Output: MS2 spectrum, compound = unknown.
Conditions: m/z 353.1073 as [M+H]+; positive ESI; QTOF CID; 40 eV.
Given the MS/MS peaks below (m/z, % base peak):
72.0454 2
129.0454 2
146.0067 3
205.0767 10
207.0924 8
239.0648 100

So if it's [M+H]+, the molecule itself is 353.1073 - 1.0073 = 352.1000 Da.
Of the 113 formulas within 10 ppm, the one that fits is C18H16N4O2S (+1.8 ppm, RDBE 13).
Going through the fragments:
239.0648 C14H11N2S+, loss of C4H6N2O2
207.0924 C14H11N2+, loss of C4H6N2O2S
205.0767 C14H9N2+, loss of C4H8N2O2S
Fragment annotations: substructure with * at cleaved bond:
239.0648 *Sc1nnc(-c2ccccc2)c2ccccc12
207.0924 *c1nnc(-c2ccccc2)c2ccccc12
205.0767 *c1nnc(-c2ccccc2)c2ccccc12
Thus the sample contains {3-[(4-phenylphthalazin-1-yl)sulfanyl]propanoyl}urea (C18H16N4O2S), drawn as c1ccc2c(SCCC(=O)NC(N)=O)nnc(-c3ccccc3)c2c1.
